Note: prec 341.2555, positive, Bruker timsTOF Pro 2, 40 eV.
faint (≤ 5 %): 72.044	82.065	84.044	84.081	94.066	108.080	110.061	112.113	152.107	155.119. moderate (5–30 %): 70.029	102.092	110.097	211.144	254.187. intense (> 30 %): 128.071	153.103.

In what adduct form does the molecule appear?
[M+H]+
Assign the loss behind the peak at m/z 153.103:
C9H20N2O2
What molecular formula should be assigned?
C17H32N4O3
Q: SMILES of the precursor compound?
CC1CN(C(=O)NCC2(N3CCOCC3)CCN(C)CC2)CCO1
